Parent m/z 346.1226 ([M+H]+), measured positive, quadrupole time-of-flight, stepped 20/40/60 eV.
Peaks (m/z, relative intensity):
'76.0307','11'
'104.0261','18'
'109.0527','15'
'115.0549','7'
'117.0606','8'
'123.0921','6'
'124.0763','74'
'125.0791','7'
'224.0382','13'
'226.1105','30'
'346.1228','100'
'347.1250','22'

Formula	C17H19N3O3S
Groups	amide; sulfonamide; benzene ring; pyridine
Smiles	C1(NS(=O)(=O)c2cccc(C(=O)Nc3ccncc3CC)c2)CC1
